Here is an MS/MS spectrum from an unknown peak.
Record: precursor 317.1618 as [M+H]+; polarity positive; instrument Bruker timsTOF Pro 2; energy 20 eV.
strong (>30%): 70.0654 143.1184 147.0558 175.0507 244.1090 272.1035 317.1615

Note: [M+H]+ assumed; M = 317.1618 - 1.0073 = 316.1545 Da.
We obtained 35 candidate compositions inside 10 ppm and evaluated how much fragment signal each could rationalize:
C9H20N10OS +0.9 ppm, 66%
C8H22ClFN8O2 +2.2 ppm, 89%
C16H20N4O3 +3.1 ppm, 100%
C10H21N8O2P +6.4 ppm, 66%
Formula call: C16H20N4O3 | +3.1 ppm | RDBE 9
My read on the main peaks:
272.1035 C14H14N3O3+, loss of dimethylamine or ethylamine (C2H7N)
244.1090 C13H14N3O2+, loss of C3H7NO
175.0507 C9H7N2O2+, loss of C7H14N2O
147.0558 C8H7N2O+, loss of C8H14N2O2
143.1184 C7H15N2O+, loss of C9H6N2O2
70.0654 C4H8N+, loss of C12H13N3O3; pyrrolinium (proline/pyrrolidine immonium)
Structure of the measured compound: N,N-dimethyl-1-[2-(2-oxo-2,3-dihydro-1H-1,3-benzodiazol-1-yl)acetyl]pyrrolidine-2-carboxamide, C16H20N4O3, CN(C)C(=O)C1CCCN1C(=O)Cn1c(=O)[nH]c2ccccc21.
